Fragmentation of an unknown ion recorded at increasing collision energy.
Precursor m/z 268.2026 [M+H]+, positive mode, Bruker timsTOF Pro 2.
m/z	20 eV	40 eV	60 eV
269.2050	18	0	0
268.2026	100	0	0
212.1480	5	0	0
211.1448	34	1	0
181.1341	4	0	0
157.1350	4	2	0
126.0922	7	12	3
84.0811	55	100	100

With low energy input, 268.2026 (C14H26N3O2+) is the prominent product ion; with high energy input, 84.0811 (C5H10N+) is.
- Formula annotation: C14H25N3O2
- Structure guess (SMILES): CCN1CCC1C(=O)N(C)C1CCCN(C(C)=O)C1
